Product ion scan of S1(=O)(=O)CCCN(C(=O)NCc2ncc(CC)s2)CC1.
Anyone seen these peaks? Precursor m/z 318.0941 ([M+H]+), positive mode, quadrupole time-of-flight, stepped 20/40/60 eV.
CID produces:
318.0946 <45>; 169.0440 <100>; 150.0591 <8>; 126.0381 <97>; 99.0271 <24>
CCS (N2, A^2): 168.2
